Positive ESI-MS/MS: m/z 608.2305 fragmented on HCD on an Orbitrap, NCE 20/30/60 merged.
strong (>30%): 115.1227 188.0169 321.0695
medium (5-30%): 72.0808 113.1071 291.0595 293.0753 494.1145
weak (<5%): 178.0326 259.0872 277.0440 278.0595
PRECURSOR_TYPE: [M+H]+. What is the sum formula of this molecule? C32H32F3N5O2S. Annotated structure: c1c(C(=O)Nc2cc(C(=O)Nc3ccc(CN4CCN(CC)CC4)c(C(F)(F)F)c3)ccc2C)cncc1-c1cccs1. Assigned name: ALW-II-41-27.
